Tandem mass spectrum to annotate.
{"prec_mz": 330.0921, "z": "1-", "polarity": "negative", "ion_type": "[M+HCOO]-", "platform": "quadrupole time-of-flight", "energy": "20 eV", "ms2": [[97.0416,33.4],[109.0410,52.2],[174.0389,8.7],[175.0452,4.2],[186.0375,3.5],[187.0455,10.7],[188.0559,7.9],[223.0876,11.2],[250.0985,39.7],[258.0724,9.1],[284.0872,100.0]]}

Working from [M+HCOO]-: M = 330.0921 - 44.9982 = 285.0939 Da.
Mass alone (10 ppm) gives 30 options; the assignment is C15H15N3OS, error +1.1 ppm, RDBE 10.
Here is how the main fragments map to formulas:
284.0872 C15H14N3OS-, loss of formic acid from the adduct (CH2O2)
258.0724 C13H12N3OS-, loss of C3H4O2
188.0559 C11H10NS-, loss of C5H6N2O3
186.0375 C11H8NS-, loss of C5H8N2O3
174.0389 C10H8NS-, loss of C6H8N2O3
109.0410 C5H5N2O-, loss of C11H11NO2S
97.0416 C4H5N2O-, loss of C12H11NO2S
Portions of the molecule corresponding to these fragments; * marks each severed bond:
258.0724 *CNC(=O)NCc1sc(-c2ccccc2)nc1C
188.0559 *Cc1sc(-c2ccccc2)nc1C
186.0375 *Cc1sc(-c2ccccc2)nc1C
174.0389 *c1sc(-c2ccccc2)nc1C
It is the C15H15N3OS compound drawn as c1ccc(-c2nc(C)c(CNC(=O)NCC#C)s2)cc1.
